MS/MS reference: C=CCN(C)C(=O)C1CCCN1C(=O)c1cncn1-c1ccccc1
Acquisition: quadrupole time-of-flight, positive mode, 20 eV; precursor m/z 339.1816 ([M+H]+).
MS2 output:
| m/z | rel. int. |
|---|---|
| 171.0558 | 76 |
| 240.1135 | 93 |
| 268.1086 | 21 |
| 339.1821 | 100 |
